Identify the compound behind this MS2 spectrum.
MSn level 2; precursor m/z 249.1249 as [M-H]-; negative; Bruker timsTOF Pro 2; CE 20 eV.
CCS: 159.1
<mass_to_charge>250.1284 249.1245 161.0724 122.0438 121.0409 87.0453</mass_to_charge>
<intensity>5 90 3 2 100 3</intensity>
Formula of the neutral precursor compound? C13H18N2O3. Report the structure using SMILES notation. CC(C)(NC(=O)c1cccnc1)C(C)(C)C(=O)O.
